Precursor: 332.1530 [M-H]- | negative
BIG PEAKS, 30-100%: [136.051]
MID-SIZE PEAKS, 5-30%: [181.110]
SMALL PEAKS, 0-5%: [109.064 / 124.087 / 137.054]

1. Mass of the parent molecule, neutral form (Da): 333.1601
2. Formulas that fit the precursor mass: C16H20FN5O2 (+0.5 ppm), C19H19N5O (+4.0 ppm), C8H25ClFN9S (-7.0 ppm), C18H23NO5 (+8.0 ppm); 34 CHNOPSFCl formulas within 10 ppm
3. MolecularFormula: C16H20FN5O2
4. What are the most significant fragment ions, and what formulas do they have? 181.110 C8H13N4O-, 136.051 C6H6N3O-, 124.087 C6H10N3-
5. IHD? 9
6. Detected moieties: amide, urea, benzene ring, pyrazole, aryl fluoride
7. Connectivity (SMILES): Cc1nn(C)c(C)c1NC(=O)CNC(=O)NCc1ccc(F)cc1
8. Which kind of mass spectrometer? Bruker timsTOF Pro 2
9. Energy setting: 60 eV
10. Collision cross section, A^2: 180.3
